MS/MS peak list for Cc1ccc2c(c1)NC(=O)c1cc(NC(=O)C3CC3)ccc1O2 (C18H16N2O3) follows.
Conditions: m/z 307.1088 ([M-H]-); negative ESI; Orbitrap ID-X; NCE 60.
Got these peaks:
+++ (> 30 %) at m/z 148.039.
++ (5–30 %) at m/z 41.998 [CNO-]	223.050.
